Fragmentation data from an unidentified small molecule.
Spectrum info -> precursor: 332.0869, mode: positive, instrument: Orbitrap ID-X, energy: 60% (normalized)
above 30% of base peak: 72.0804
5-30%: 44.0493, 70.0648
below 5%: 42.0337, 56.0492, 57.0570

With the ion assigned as [M+H]+, the free molecule has mass 332.0869 - 1.0073 = 331.0796.
Accurate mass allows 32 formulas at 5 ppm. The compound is C18H18ClNOS (-0.4 ppm, 10 rings plus double bonds).
Fragment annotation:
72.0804 C4H10N+, loss of C14H9ClOS
70.0648 C4H8N+, loss of C14H11ClOS
57.0570 C3H7N+, loss of C15H12ClOS
44.0493 C2H6N+, loss of C16H13ClOS
42.0337 C2H4N+, loss of C16H15ClOS
What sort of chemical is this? Benzothiepins / Dibenzothiepins
The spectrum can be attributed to zotepine, C18H18ClNOS, CN(C)CCOC1=Cc2ccccc2Sc2ccc(Cl)cc21.
